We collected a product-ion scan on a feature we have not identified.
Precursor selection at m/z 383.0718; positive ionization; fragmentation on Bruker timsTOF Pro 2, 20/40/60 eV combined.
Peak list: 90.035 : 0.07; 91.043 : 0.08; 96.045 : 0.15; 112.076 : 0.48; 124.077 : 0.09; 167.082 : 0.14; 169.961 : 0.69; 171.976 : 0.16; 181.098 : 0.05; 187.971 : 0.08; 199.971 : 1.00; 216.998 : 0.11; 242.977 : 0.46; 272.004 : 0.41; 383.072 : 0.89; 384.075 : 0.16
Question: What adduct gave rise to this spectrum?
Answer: [M+H]+
Question: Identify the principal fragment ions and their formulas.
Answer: 272.004 C9H11BrN3O2+; 242.977 C8H8BrN2O2+; 199.971 C7H7BrNO+; 169.961 C6H5BrN+; 112.076 C6H10NO+
Question: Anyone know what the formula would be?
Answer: C15H19BrN4O3
Question: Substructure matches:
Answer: methoxy; urea; pyridine; aryl bromide
Question: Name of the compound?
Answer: 1-[(5-bromo-2-methoxypyridin-3-yl)methyl]-3-[(3-ethyl-5-methyl-1,2-oxazol-4-yl)methyl]urea
Question: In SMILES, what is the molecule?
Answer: CCc1noc(C)c1CNC(=O)NCc1cc(Br)cnc1OC
